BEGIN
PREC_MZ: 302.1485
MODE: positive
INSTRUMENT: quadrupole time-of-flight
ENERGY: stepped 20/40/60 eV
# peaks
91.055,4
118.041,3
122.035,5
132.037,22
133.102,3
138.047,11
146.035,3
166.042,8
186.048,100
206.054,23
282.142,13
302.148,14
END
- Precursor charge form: [M+H]+
- Interpret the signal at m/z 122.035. C5H4N3O+
- In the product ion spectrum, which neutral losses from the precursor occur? FH (hydrogen fluoride) to 282.142
- What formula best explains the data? C14H18F3N3O
- Which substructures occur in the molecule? amide, pyrazole, trifluoromethyl
- Give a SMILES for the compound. O=C(Nc1c[nH]nc1C(F)(F)F)C1CC1C1CCCCC1
